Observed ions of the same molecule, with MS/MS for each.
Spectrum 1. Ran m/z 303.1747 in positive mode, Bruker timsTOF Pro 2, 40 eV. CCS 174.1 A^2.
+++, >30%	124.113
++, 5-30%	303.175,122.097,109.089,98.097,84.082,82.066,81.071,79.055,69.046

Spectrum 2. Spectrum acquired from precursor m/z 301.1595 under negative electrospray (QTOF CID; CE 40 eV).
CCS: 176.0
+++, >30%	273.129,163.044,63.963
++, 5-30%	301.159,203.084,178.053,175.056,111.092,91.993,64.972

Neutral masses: 302.1674 from 303.1747 as [M+H]+, 302.1668 from 301.1595 as [M-H]-.
Question: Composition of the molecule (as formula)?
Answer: C14H26N2O3S
Question: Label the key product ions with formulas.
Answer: from the [M+H]+ precursor, 124.113 C8H14N+; 122.097 C8H12N+; 98.097 C6H12N+; 82.066 C5H8N+; 81.071 C6H9+
Question: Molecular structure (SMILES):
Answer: CC1CN(C2CC2)CC1NS(=O)(=O)CC1CCOCC1
